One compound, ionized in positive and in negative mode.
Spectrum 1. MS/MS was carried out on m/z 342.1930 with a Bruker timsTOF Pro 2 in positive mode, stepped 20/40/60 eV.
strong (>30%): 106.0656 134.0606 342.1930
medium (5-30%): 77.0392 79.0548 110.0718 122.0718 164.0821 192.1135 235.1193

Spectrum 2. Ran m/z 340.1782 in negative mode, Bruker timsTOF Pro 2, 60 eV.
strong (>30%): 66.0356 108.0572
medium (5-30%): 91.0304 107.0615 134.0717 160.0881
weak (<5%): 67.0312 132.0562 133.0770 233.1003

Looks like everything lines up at 341.1857 from 342.1930 as [M+H]+, 341.1855 from 340.1782 as [M-H]- neutral.
Formula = C18H23N5O2
Fragments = from the [M+H]+ precursor, 235.1193 C11H15N4O2+; 192.1135 C10H14N3O+; 134.0606 C8H8NO+; 110.0718 C5H8N3+; 106.0656 C7H8N+
Smiles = C(=O)(NC1CCOCC1Nc1ccnc(C)n1)c1cccn1C1CC1
